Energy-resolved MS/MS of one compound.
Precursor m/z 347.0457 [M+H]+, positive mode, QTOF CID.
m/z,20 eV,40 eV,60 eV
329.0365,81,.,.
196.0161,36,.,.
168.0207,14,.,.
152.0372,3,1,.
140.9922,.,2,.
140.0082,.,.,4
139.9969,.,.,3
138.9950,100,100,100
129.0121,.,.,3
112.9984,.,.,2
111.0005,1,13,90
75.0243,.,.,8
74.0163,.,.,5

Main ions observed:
329.0365 C13H14ClN2O4S+, 196.0161 C9H7ClNO2+, 168.0207 C8H7ClNO+, 138.9950 C7H4ClO+
Which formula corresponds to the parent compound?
C13H15ClN2O5S
Structure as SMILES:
O=C(CNC(=O)c1ccccc1Cl)NC1CS(=O)(=O)CC1O
Identify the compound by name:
2-[(2-chlorophenyl)formamido]-N-[(3S,4S)-4-hydroxy-1,1-dioxo-1lambda6-thiolan-3-yl]acetamide
